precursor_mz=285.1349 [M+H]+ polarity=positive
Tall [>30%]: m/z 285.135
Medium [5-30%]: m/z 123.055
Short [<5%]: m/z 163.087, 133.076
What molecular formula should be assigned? C15H16N4O2
What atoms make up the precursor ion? C15H17N4O2+
Best-matching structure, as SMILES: O=C(NC1(c2ncccn2)CCOCC1)c1ccncc1
MS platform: Orbitrap ID-X
Collision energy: NCE 20%
